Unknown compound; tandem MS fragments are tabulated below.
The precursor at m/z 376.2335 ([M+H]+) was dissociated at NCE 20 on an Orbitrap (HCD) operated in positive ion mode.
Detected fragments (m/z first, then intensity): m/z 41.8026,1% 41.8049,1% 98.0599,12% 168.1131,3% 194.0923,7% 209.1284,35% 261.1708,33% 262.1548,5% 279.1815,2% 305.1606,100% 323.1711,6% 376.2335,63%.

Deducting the [M+H]+ adduct from the precursor gives 376.2335 - 1.0073 = 375.2262 Da.
Of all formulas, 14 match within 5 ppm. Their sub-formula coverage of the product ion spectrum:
C13H30N9O2P +0.6 ppm, 96%
C19H29N5O3 -2.2 ppm, 96%
C10H31FN9O3P -2.5 ppm, 85%
Result: C19H29N5O3 (-2.2 ppm, RDBE 8). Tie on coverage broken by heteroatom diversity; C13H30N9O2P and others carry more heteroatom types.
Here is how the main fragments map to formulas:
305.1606 C15H21N4O3+, loss of pyrrolidine (C4H9N)
262.1548 C14H20N3O2+, loss of C5H10N2O
261.1708 C14H21N4O+, loss of C5H9NO2
209.1284 C11H17N2O2+, loss of C8H13N3O
194.0923 C9H12N3O2+, loss of C10H18N2O
98.0599 C5H8NO+, loss of C14H22N4O2
Substructure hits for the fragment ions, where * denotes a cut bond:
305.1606 *C(=O)N1CCC(C(=O)N2CCC(c3nc(C)no3)CC2)CC1
262.1548 *CCC(CC*)C(=O)N1CCC(c2nc(C)no2)CC1
209.1284 *C(=O)C1CCN(C(=O)N2CCCC2)CC1
194.0923 *C(=O)N1CCC(c2nc(C)no2)CC1
Spectrum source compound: Cc1noc(C2CCN(C(=O)C3CCN(C(=O)N4CCCC4)CC3)CC2)n1, C19H29N5O3.
